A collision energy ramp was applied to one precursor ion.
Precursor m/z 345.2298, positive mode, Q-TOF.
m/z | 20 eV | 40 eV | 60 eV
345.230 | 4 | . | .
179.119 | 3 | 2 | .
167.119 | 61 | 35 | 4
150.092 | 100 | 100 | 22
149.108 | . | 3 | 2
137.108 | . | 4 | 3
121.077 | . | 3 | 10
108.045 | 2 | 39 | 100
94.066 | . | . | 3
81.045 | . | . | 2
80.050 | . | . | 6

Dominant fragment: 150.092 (C9H12NO+) at low energy, 108.045 (C6H6NO+) at high energy.
Q: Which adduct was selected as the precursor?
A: [M+H]+
Q: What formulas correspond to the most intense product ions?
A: 167.119 C9H15N2O+; 150.092 C9H12NO+; 108.045 C6H6NO+
Q: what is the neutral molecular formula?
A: C19H28N4O2
Q: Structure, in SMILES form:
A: CCn1nccc1C1OCCC1CNC(=O)c1ccn(C(C)C)c1C
